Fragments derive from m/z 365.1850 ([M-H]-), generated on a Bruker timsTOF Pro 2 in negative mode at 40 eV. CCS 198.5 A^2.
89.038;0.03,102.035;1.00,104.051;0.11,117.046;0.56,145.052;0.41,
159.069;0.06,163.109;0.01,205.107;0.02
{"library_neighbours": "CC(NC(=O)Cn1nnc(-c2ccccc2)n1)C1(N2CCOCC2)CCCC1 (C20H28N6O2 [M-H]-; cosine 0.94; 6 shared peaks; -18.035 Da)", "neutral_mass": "366.1917", "candidate_formulas": "C18H22N8O (+1.7 ppm), C17H34O4S2 (+6.6 ppm), C18H27FN4OS (+9.1 ppm); 49 CHNOPSFCl formulas within 10 ppm", "formula": "C18H22N8O", "fragments": "159.069 C8H7N4-; 145.052 C7H5N4-; 117.046 C7H5N2-", "smiles": "CC(C)c1nc2n(n1)CC(NC(=O)Cn1nnc(-c3ccccc3)n1)CC2"}
